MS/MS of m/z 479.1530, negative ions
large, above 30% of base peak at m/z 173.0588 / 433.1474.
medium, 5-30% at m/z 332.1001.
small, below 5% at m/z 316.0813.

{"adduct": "[M+HCOO]-", "formula": "C21H21F3N4O3", "fragments": "433.1474 C21H20F3N4O3-", "smiles": "Cc1nc2ccc(NCc3cccc(C(F)(F)F)c3)cc2n(CCNC(=O)CO)c1=O", "instrument": "Orbitrap ID-X", "collision_energy": "NCE 15/20/60 merged"}
